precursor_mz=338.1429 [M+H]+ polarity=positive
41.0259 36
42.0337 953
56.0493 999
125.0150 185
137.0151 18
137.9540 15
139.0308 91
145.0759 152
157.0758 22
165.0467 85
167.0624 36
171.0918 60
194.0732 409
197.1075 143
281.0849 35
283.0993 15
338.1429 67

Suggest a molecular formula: C20H20ClN3
Label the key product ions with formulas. 194.0732 C11H13ClN+, 56.0493 C3H6N+, 42.0337 C2H4N+
Superclass/class: Diphenylmethanes
Tentative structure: Clc1ccc(C2(c3ccc(-c4cn[nH]c4)cc3)CCNCC2)cc1
Instrument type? Orbitrap ID-X
CE: NCE 45%
